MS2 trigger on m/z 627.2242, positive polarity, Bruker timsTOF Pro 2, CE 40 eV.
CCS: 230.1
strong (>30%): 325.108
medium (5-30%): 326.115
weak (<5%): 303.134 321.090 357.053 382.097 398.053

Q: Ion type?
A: [2M+Na]+
Q: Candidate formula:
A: C15H15FN4O2
